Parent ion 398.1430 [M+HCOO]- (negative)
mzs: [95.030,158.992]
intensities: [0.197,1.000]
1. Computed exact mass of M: 353.1461
2. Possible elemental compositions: C13H27N3O4S2 (+1.4 ppm), C18H24FNO3S (-3.7 ppm), C8H19F4N7O4 (+3.8 ppm), C12H23N3O9 (+3.9 ppm), C12H24ClN5O5 (-5.1 ppm); 60 CHNOPSFCl formulas within 10 ppm
3. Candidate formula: C18H24FNO3S
4. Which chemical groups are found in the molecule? amide; sulfone; benzene ring; aryl fluoride
5. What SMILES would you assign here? CC(CS(=O)(=O)c1ccc(F)cc1)C(=O)NCCC1=CCCCC1
6. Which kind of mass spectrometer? Bruker timsTOF Pro 2
7. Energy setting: 40 eV
8. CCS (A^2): 187.2
